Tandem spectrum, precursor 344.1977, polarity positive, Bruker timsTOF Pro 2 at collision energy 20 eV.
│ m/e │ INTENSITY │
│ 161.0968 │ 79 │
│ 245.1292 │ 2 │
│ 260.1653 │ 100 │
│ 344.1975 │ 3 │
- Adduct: [M+H]+
- Which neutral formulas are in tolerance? C12H25N9OS (+0.4 ppm), C19H25N3O3 (+2.4 ppm), C11H30ClN7OS (-4.9 ppm), C12H22FN9O2 (+6.9 ppm), C13H30ClN3O5 (+8.8 ppm); 39 CHNOPSFCl formulas within 10 ppm
- what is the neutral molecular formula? C19H25N3O3
- Assigned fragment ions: 260.1653 C16H22NO2+; 161.0968 C11H13O+
- RDBE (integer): 9
- SMILES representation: COC1CC(c2nnc(C)o2)N(Cc2cccc3c2OC(C)(C)C3)C1
